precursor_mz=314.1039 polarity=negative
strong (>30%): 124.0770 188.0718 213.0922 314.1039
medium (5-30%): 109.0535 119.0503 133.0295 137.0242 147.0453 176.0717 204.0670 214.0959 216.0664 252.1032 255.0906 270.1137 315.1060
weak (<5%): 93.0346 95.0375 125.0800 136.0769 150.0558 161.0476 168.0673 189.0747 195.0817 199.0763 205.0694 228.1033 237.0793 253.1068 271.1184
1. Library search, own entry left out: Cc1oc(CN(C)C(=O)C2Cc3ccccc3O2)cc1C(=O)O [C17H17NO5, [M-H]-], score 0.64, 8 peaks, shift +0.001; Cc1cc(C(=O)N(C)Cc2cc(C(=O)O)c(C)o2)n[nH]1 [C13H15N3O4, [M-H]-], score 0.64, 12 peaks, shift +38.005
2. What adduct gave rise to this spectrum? [M-H]-
3. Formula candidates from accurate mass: C18H21NS2 (-1.2 ppm), C17H17NO5 (+1.6 ppm), C8H22N5O4PS (-5.8 ppm), C7H19Cl2N9O (+7.0 ppm), C10H22FN3O3S2 (+8.0 ppm); 46 CHNOPSFCl formulas within 10 ppm
4. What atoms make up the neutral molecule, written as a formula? C17H17NO5
5. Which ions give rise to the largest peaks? 270.1137 C16H16NO3-; 255.0906 C15H13NO3-; 252.1032 C16H14NO2-; 204.0670 C11H10NO3-; 188.0718 C11H10NO2-; 176.0717 C10H10NO2-; 133.0295 C8H5O2-; 124.0770 C7H10NO-
6. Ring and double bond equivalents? 10
7. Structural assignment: c12ccccc1C(C(=O)N(C)Cc1cc(C(=O)O)c(C)o1)CO2
8. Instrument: Bruker timsTOF Pro 2
9. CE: 20 eV
10. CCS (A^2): 184.8
